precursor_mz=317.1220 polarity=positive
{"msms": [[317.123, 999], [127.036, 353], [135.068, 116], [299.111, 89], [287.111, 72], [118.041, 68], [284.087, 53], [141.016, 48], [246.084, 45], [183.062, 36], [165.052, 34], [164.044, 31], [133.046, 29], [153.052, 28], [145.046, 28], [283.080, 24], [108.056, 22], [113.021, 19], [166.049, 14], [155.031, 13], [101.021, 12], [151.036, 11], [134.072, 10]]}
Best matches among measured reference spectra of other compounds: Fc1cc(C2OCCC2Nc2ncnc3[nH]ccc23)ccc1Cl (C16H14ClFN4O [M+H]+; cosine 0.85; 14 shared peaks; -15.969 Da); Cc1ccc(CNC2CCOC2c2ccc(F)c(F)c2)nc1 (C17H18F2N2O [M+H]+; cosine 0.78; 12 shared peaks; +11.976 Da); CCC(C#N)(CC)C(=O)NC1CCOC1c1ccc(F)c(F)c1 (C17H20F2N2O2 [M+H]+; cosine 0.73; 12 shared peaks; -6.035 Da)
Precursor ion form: [M+H]+
Formula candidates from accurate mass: C11H26ClN2O2PS (+1.9 ppm), C16H17FN4S (-3.4 ppm), C16H14F2N4O (+3.7 ppm), C10H24N2O5S2 (+6.5 ppm), C13H27Cl2O2P (+6.8 ppm); 53 CHNOPSFCl formulas within 10 ppm
Molecular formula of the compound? C16H14F2N4O
Structure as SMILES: Fc1ccc(C2OCCC2Nc2ncnc3[nH]ccc23)cc1F
MS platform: Bruker timsTOF Pro 2
Collision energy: stepped 20/40/60 eV
Collision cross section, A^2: 170.7
